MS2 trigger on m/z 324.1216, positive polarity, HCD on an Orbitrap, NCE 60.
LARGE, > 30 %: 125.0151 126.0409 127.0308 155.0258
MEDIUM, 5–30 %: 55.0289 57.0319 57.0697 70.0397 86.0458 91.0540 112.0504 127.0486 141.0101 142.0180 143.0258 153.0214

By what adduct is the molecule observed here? [M+H]+. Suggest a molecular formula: C14H18ClN5O2. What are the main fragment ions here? 155.0258 C8H8ClO+; 126.0409 C3H4N5O+; 125.0151 C7H6Cl+. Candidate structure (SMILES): CCCCn1nnc(NC(=O)COc2ccc(Cl)cc2C)n1.
